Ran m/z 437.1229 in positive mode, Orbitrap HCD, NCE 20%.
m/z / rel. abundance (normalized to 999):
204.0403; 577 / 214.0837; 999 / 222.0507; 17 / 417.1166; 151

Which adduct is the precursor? [M+H]+
Which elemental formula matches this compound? C20H16F4N4O3
Fragmentation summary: 417.1166 C20H16F3N4O3+; 214.0837 C11H11F3N+; 204.0403 C9H6N3O3+
Neutral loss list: FH (hydrogen fluoride) to 417.1166
double_bond_equivalents: 13
Which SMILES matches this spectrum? Cc1cc(C(=O)N2CCC(F)(c3cccc(C(F)(F)F)c3)C2)nc2[nH]c(=O)[nH]c(=O)c12
